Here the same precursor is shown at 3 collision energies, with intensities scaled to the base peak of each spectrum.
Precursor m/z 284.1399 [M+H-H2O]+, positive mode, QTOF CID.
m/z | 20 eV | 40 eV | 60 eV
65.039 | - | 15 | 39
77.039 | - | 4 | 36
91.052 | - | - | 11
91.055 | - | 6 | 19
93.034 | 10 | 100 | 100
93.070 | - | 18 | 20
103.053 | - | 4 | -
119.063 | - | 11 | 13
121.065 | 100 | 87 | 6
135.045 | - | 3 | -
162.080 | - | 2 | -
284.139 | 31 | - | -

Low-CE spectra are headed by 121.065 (C8H9O+); high-CE spectra are headed by 93.034 (C6H5O+).
Empirical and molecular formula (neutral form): C16H19N3O3. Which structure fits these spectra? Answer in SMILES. O=C(NC1C2CCC(C2)C1C(=O)O)c1ccnc(C2CC2)n1.
